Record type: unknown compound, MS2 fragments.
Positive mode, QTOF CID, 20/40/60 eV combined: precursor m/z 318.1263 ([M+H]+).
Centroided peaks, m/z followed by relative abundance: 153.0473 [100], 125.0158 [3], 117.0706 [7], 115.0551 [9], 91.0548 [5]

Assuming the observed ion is [M+H]+, M is 318.1263 - 1.0073 = 317.1190 Da.
49 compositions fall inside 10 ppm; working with C18H20ClNO2 (+2.4 ppm; RDBE 9).
Reading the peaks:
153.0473 C9H10Cl+, loss of C9H11NO2
117.0706 C9H9+, loss of C9H12ClNO2
115.0551 C9H7+, loss of C9H14ClNO2
91.0548 C7H7+, loss of C11H14ClNO2; benzyl/tropylium
Substructures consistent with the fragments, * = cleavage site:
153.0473 *Cc1c(C)cc(Cl)cc1C
117.0706 *Cc1c(C)cc(*)cc1C
115.0551 *Cc1c(C)cc(*)cc1C
91.0548 *Cc1ccccc1
Output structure Cc1cc(Cl)cc(C)c1CNC(Cc1ccccc1)C(=O)O, formula C18H20ClNO2.
